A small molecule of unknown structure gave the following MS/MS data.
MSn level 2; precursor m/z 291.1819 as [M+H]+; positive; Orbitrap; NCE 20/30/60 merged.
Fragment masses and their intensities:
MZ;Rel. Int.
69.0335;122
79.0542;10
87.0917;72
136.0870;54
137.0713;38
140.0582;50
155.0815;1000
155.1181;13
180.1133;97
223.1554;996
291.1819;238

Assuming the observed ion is [M+H]+, M is 291.1819 - 1.0073 = 290.1746 Da.
Formula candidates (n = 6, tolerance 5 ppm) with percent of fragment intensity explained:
C15H22N4O2 +1.2 ppm, 100%
C12H23FN4O3 -2.7 ppm, 52%
C10H23ClN8 +4.1 ppm, 49%
C13H27N2O3P -4.5 ppm, 52%
best_formula=C15H22N4O2 ppm_error=+1.2 rdbe=7
Candidate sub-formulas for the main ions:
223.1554 C11H19N4O+, loss of C4H4O
180.1133 C9H14N3O+, loss of C6H9NO
155.0815 C7H11N2O2+, loss of C8H12N2
140.0582 C6H8N2O2+, loss of C9H15N2
136.0870 C7H10N3+, loss of C8H13NO2
87.0917 C4H11N2+, loss of C11H12N2O2
69.0335 C4H5O+, loss of C11H18N4O
The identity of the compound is CC(C)c1cc(C(=O)N2CCN(C(=O)C3CC3)CC2)n[nH]1, formula C15H22N4O2.
